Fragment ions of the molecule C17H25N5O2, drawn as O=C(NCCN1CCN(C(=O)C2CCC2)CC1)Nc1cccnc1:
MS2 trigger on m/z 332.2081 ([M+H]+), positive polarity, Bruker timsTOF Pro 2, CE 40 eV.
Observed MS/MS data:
87.0918 | 2; 98.0602 | 5; 113.1078 | 16; 121.0401 | 100; 126.0917 | 28; 152.1077 | 4; 164.0824 | 23; 195.1496 | 10
CCS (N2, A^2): 189.1
